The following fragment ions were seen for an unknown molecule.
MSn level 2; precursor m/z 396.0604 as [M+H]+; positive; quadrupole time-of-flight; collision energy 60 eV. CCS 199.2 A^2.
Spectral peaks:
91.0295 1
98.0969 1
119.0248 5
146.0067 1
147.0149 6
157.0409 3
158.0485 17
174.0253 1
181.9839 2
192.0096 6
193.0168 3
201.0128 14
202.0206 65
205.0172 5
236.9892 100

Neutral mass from [M+H]+: 396.0604 - 1.0073 = 395.0531 Da.
Of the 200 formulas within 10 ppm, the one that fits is C17H18ClN3O2S2 (+0.6 ppm, RDBE 10).
Fragment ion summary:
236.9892 C10H6ClN2OS+, loss of C7H13NOS
119.0248 C6H3N2O+, loss of C11H16ClNOS2
Result: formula C17H18ClN3O2S2, SMILES s1c(Cl)ccc1-c1ccc(NC(=O)N2CCC3CCC(C2)S3=O)cn1
No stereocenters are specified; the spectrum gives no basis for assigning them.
